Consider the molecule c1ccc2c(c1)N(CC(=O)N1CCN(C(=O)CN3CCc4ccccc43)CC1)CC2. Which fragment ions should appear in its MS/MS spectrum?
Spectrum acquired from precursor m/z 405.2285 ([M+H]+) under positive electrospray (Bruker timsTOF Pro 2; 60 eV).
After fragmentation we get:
105.071 4 C8H9+
115.055 6 C9H7+
117.058 20 C8H7N+
130.066 4 C9H8N+
131.073 2 C9H9N+
132.081 100 C9H10N+
Ion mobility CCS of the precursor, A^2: 185.7
